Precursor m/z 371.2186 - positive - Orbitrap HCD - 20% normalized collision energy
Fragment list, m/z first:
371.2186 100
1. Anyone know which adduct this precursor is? [M+H]+
2. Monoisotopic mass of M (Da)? 370.2117
3. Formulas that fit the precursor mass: C19H26N6O2 (-1.1 ppm), C17H36FO3PS (+1.7 ppm), C18H30N2O6 (+2.5 ppm); 29 CHNOPSFCl formulas within 5 ppm
4. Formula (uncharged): C19H26N6O2
